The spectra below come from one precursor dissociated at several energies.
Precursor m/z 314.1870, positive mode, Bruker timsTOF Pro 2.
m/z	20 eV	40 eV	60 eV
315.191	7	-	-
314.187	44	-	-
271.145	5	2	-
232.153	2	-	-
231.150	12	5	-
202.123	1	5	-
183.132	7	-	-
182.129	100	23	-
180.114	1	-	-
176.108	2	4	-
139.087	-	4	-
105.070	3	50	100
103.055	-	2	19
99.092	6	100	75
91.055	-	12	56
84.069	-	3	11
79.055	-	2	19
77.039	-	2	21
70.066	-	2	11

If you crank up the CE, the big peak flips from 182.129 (C9H16N3O+) to 105.070 (C8H9+).
{"adduct": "[M+H]+", "formula": "C18H23N3O2", "smiles": "Cc1cc(CN2CCN(C(=O)CCc3ccccc3)CC2)no1"}
